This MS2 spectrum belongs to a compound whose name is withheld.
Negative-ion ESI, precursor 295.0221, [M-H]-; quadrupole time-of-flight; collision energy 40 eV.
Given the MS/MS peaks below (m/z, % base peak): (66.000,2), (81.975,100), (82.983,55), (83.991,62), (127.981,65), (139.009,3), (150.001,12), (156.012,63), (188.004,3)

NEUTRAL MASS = 296.0289
PRECURSOR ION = C12H11N2O3S2-
FRAGMENTS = 156.012 C6H6NO2S-, 150.001 C7H4NOS-, 127.981 C4H2NO2S-, 83.991 C3H2NS-, 81.975 C3NS-
FORMULA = C12H12N2O3S2
RDBE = 8
GROUPS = ester, amide, thiophene, thiazole
SMILES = CCOC(=O)c1csc(CNC(=O)c2ccsc2)n1
